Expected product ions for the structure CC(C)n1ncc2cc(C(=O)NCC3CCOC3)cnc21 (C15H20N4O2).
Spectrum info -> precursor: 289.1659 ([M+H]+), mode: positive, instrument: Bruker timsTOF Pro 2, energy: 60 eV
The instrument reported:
large (> 30 %): 118.040 [C6H4N3+]	146.036 [C7H4N3O+] | medium (5–30 %): 91.029	92.049 [C6H6N+]	93.045	120.056 [C6H6N3+]	136.051	148.051 [C7H6N3O+] | small (≤ 5 %): 175.062 [C8H7N4O+]
CCS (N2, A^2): 173.9
